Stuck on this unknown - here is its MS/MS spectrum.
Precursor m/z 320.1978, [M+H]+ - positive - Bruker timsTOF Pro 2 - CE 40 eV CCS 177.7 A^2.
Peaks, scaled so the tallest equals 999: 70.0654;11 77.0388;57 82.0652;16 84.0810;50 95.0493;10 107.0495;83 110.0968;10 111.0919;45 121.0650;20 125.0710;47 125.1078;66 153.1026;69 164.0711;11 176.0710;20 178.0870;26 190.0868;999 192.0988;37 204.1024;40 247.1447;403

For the [M+H]+ case the neutral comes to 320.1978 - 1.0073 = 319.1905 Da.
We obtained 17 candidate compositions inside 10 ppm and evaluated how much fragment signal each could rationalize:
C10H25N9OS +0.8 ppm, 95%
C17H25N3O3 +2.9 ppm, 98%
C12H26ClN7O +5.6 ppm, 90%
C10H22FN9O2 +7.8 ppm, 95%
Equal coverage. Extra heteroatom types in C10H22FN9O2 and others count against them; C17H25N3O3 stands (+2.9 ppm, RDBE 7).
The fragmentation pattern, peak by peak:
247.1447 C14H19N2O2+, loss of C3H7NO
190.0868 C11H12NO2+, loss of C6H14N2O
153.1026 C8H13N2O+, loss of C9H13NO2
125.1078 C7H13N2+, loss of C10H13NO3
107.0495 C7H7O+, loss of C10H19N3O2
84.0810 C5H10N+, loss of C12H16N2O3
77.0388 C6H5+, loss of C11H21N3O3; phenyl
Fragment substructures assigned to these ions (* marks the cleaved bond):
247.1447 *C(C)N1CCCN(C(=O)Oc2ccccc2)CC1
125.1078 *C(C)N1CCCN(*)CC1
77.0388 *c1ccccc1
The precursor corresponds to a C17H25N3O3 species with structure CC(C(=O)N(C)C)N1CCCN(C(=O)Oc2ccccc2)CC1.
